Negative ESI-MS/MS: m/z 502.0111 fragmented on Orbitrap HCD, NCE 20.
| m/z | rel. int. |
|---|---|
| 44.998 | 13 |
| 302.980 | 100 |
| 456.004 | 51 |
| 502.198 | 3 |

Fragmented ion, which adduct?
[M+HCOO]-
Which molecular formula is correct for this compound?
C17H20BrN3O3S2
Which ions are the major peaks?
456.004 C17H19BrN3O3S2-
Ring/double-bond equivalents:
9
Top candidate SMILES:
Brc1cccc(S(=O)(=O)N2CCN(C(=O)NC(C)c3cccs3)CC2)c1
